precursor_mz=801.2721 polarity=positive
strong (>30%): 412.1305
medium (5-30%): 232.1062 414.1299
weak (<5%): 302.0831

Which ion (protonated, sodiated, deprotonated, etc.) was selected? [2M+Na]+. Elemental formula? C19H23N3O4S. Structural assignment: O=S(=O)(NCC1CCC(c2nc(C3CC3)no2)O1)C1Cc2ccccc2C1. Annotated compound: N-{[(2R,5S)-5-(3-cyclopropyl-1,2,4-oxadiazol-5-yl)oxolan-2-yl]methyl}-2,3-dihydro-1H-indene-2-sulfonamide. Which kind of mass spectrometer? Bruker timsTOF Pro 2. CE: 60 eV. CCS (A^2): 264.2.
